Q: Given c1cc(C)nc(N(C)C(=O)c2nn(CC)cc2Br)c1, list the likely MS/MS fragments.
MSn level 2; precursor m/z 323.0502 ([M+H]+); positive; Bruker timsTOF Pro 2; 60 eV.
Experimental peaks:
up to 5%: m/z 79.0423, 185.9668
5 to 30%: m/z 66.0106, 116.9338, 117.9287, 200.9666
over 30%: m/z 172.9352
